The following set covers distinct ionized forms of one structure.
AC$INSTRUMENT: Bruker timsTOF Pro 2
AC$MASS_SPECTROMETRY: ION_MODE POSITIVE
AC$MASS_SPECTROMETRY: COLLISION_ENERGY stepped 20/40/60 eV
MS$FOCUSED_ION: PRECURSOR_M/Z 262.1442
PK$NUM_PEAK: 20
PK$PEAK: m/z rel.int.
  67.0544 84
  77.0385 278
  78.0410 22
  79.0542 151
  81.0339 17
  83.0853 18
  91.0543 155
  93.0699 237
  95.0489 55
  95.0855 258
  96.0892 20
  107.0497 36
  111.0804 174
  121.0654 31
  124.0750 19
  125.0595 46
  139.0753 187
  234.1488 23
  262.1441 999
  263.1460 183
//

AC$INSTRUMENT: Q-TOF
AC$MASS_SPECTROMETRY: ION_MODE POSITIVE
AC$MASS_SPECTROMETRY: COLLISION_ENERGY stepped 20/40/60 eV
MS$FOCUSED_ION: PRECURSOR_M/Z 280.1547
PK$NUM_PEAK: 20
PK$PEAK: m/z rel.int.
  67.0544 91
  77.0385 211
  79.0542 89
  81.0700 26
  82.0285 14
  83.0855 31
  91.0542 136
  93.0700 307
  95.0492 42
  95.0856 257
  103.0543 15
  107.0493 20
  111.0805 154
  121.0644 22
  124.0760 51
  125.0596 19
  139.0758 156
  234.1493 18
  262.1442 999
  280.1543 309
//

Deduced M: 279.1475 from 262.1442 as [M+H-H2O]+, 279.1474 from 280.1547 as [M+H]+.
Question: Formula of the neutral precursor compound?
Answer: C15H21NO4
Question: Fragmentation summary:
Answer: from the [M+H]+ precursor, 262.1442 C15H20NO3+, 139.0758 C8H11O2+, 95.0856 C7H11+, 93.0700 C7H9+, 77.0385 C6H5+
Question: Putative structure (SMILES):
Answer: O=C(NC1CC2CC2(C(=O)O)C1)C1CC2CCC(C1)O2
Question: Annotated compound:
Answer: (1RS,3RS,5RS)-3-[(1R,3R,5S)-8-oxabicyclo[3.2.1]octane-3-amido]bicyclo[3.1.0]hexane-1-carboxylic acid
